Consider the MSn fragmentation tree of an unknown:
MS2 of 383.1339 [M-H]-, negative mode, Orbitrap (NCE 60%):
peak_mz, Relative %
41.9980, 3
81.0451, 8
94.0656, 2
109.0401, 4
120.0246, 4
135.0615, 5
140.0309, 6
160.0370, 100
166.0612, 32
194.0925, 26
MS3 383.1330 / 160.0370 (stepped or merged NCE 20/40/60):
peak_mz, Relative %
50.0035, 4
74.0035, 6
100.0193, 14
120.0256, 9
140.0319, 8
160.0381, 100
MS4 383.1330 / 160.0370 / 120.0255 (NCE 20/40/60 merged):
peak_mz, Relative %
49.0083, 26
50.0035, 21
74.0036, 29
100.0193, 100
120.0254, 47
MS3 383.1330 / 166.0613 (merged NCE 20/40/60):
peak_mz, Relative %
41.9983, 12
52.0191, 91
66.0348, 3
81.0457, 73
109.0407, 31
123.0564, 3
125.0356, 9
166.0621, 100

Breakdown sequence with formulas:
C17H18F3N4O3-, minus C10H13N3O3 gives C7H5F3N-, minus F2H2 gives C7H3FN-
C17H18F3N4O3-, minus C10H10F3NO gives C7H8N3O2-
Formula	C17H19F3N4O3
Smiles	CN1C(=O)NC2(CCN(CC(=O)Nc3ccccc3C(F)(F)F)CC2)C1=O
